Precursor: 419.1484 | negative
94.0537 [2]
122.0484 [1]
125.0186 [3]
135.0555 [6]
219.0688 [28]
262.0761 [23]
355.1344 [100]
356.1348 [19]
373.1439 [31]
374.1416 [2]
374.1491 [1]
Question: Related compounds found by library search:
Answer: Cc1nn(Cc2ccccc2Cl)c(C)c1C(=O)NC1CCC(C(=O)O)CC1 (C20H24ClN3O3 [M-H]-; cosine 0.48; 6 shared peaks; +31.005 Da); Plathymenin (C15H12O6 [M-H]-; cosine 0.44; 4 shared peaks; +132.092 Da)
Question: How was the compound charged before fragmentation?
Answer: [M+HCOO]-
Question: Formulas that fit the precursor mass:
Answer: C14H24Cl2N8 (+0.3 ppm), C19H23ClN4O2 (-2.0 ppm), C19H25F3O2S (-6.8 ppm), C15H31ClO6S (-7.5 ppm), C17H19F5N4 (-7.5 ppm); 104 CHNOPSFCl formulas within 10 ppm
Question: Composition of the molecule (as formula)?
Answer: C19H23ClN4O2
Question: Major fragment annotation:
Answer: 373.1439 C19H22ClN4O2-; 355.1344 C19H20ClN4O-; 262.0761 C13H13ClN3O-; 219.0688 C12H12ClN2-; 135.0555 C7H7N2O-
Question: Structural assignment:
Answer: Cc1nn(Cc2ccc(Cl)cc2)c(C)c1C(=O)NC1CCC(C(N)=O)C1
Question: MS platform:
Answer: Bruker timsTOF Pro 2
Question: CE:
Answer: 40 eV
Question: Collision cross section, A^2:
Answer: 203.2
